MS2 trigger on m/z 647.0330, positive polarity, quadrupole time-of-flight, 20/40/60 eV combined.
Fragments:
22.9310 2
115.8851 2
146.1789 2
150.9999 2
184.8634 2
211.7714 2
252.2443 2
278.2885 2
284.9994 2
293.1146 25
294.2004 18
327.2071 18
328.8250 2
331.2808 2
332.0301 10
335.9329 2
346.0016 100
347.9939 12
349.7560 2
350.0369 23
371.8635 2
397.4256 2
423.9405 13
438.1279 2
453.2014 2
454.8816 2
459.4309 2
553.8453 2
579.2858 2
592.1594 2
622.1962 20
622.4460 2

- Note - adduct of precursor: [2M+H]+
- From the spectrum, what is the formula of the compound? C15H11Cl2NO3
- formula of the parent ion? C30H23Cl4N2O6+
